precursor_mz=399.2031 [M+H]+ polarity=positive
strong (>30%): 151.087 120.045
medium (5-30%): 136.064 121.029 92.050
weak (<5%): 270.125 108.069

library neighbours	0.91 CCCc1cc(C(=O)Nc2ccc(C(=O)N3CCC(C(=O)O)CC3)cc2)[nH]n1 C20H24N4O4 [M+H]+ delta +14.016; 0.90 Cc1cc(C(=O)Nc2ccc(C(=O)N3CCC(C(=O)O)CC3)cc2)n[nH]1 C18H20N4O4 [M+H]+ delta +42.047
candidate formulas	C21H26N4O4 (+1.1 ppm), C18H30ClF3N2O2 (+2.6 ppm), C16H35ClN4OS2 (+4.4 ppm); 87 CHNOPSFCl formulas within 10 ppm
formula	C21H26N4O4
name	1-[4-(3-tert-butyl-1H-pyrazole-5-amido)benzoyl]piperidine-4-carboxylic acid
smiles	CC(C)(C)c1cc(C(=O)Nc2ccc(C(=O)N3CCC(C(=O)O)CC3)cc2)[nH]n1
instrument	Bruker timsTOF Pro 2
collision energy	60 eV
ccs	213.6
